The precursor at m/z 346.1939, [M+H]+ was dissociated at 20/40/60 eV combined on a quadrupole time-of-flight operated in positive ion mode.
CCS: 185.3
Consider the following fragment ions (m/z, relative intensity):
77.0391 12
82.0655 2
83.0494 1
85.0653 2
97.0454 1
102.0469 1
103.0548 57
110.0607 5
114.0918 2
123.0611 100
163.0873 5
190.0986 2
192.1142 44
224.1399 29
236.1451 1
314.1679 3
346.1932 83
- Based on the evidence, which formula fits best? C19H24FN3O2
- Best-matching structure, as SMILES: COC1(c2nc(C3CC3)no2)CCN(C(C)c2ccccc2F)CC1
- Identified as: 4-(3-cyclopropyl-1,2,4-oxadiazol-5-yl)-1-[1-(2-fluorophenyl)ethyl]-4-methoxypiperidine
